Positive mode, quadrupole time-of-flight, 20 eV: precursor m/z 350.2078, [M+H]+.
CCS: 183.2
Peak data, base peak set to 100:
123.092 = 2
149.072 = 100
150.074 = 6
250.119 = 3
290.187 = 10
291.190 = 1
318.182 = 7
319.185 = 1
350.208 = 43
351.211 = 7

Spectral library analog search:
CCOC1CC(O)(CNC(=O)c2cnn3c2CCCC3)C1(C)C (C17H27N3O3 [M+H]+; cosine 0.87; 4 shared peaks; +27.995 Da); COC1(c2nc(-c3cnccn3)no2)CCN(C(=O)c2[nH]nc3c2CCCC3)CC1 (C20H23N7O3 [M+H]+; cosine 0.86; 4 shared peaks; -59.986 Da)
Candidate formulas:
C18H27N3O4 (+1.1 ppm), C12H28N7O3P (+4.0 ppm), C17H30F2NO2P (+6.6 ppm); 27 CHNOPSFCl formulas within 10 ppm
Neutral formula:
C18H27N3O4
What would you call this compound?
methyl 3-ethoxy-2,2-dimethyl-1-{4H,5H,6H,7H-pyrazolo[1,5-a]pyridine-3-amido}cyclobutane-1-carboxylate
Structure, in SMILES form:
CCOC1CC(NC(=O)c2cnn3c2CCCC3)(C(=O)OC)C1(C)C
